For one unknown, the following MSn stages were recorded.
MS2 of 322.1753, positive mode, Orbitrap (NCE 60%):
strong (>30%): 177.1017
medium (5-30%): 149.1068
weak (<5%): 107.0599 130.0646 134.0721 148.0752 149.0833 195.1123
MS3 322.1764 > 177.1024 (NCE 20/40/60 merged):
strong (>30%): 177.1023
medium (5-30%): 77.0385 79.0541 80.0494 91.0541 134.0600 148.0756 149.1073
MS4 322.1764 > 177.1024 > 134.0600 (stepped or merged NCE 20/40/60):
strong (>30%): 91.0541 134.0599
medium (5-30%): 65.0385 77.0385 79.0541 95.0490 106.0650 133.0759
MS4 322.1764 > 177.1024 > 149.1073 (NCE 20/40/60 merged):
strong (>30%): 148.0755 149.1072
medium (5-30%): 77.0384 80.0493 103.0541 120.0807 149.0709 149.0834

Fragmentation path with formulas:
C16H24N3O4+ -(C6H11NO3)-> C10H13N2O+ -(C2H5N)-> C8H8NO+
C16H24N3O4+ -(C6H11NO3)-> C10H13N2O+ -(CO)-> C9H13N2+
{"adduct": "[M+H]+", "formula": "C16H23N3O4", "smiles": "C(C)(C)C(NC(=O)Cn1nc2c(cc1=O)CCCCC2)C(=O)O"}
